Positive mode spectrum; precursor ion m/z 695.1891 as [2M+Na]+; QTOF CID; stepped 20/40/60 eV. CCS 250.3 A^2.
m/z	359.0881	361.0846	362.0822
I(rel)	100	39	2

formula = C15H17ClN4O3
fragments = 359.0881 C15H17ClN4NaO3+
